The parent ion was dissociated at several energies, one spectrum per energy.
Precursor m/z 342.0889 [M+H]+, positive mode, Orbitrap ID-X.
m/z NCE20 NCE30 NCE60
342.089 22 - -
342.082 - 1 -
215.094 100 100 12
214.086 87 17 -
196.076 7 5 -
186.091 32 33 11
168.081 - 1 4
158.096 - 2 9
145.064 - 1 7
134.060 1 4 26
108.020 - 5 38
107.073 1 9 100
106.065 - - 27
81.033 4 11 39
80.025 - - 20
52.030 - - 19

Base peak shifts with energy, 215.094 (C13H13NO2+) first, then 107.073 (C7H9N+) at the top of the ramp.
FRAGMENTS	215.094 C13H13NO2+, 214.086 C13H12NO2+, 186.091 C12H12NO+, 134.060 C8H8NO+, 107.073 C7H9N+, 106.065 C7H8N+, 81.033 C5H5O+, 52.030 C4H4+
FORMULA	C19H16ClNO3
SMILES	CN(C(=O)c1ccc(COc2ccccc2Cl)o1)c1ccccc1
